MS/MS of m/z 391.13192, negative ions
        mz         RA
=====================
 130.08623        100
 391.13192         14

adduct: [M-H]-
neutral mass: 392.1406
formula: C19H24N2O5S
smiles: C(C(C)C)C(NC(=O)Cc1csc(-c2cccc(OC)c2OC)n1)C(=O)O
instrument: Orbitrap ID-X
collision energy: 20% (normalized)
